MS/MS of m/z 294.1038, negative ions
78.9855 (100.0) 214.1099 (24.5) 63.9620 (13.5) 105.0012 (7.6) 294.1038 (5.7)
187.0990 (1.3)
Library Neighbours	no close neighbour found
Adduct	[M-H]-
Neutral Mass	295.1103
Formula	C12H17N5O2S
Fragments	214.1099 C11H12N5-; 78.9855 CH3O2S-; 63.9620 O2S-
Smiles	C1(S(C)(=O)=O)CN(c2cc(CCC)nc3ncnn23)C1
Instrument	Orbitrap ID-X
Collision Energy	NCE 30%
